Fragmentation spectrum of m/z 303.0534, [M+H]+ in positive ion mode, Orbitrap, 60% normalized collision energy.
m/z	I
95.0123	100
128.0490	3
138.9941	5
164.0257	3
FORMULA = C15H11ClN2O3
SMILES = O=C(NCc1cc(-c2ccc(Cl)cc2)on1)c1ccco1
